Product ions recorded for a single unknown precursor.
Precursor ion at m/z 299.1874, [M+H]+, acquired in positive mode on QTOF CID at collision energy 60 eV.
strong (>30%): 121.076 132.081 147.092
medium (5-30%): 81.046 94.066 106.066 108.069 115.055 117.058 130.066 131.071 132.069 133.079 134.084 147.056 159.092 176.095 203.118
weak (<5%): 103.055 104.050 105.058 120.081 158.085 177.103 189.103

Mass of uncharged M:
298.1794
State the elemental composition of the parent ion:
C17H23N4O+
For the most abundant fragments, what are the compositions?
159.092 C10H11N2+, 147.092 C9H11N2+, 134.084 C8H10N2+, 132.081 C9H10N+, 132.069 C8H8N2+, 130.066 C9H8N+, 121.076 C7H9N2+, 81.046 C4H5N2+
Formula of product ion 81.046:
C4H5N2+
What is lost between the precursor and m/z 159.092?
C7H12N2O
Formula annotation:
C17H22N4O
Unsaturation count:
9
Identify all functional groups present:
lactam, aniline nitrogen, benzene ring, pyrazole
SMILES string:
CC(C)n1nccc1CNc1ccc2c(c1)CCCC(=O)N2
